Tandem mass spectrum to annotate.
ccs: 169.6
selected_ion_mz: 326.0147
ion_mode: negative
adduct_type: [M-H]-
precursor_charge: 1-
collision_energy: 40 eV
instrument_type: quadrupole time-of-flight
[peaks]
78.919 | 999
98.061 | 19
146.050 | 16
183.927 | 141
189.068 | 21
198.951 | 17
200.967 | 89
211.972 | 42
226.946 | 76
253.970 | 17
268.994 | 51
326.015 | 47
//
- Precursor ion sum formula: C12H13BrN3O3-
- Label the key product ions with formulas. 268.994 C10H10BrN2O2-, 226.946 C7H4BrN2O2-, 200.967 C6H6BrN2O-, 183.927 C5HBrN2O-, 78.919 Br-
- Mass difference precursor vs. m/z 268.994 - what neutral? C2H3NO
- Substructure-indicative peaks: 78.919 = bromide
- MolecularFormula: C12H14BrN3O3
- Deduced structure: CNC(=O)C1(C(=O)Nc2cc(Br)c(=O)n(C)c2)CC1
